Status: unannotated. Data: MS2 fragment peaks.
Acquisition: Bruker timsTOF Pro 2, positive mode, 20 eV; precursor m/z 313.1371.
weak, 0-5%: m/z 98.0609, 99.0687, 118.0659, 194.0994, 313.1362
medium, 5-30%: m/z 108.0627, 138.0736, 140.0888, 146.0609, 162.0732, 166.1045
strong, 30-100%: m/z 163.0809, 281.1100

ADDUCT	[M+H]+
FORMULA	C15H18F2N2O3
SMILES	COCCN(CC(F)F)C(=O)C(C)Oc1cccc(C#N)c1
NAME	2-(3-cyanophenoxy)-N-(2,2-difluoroethyl)-N-(2-methoxyethyl)propanamide
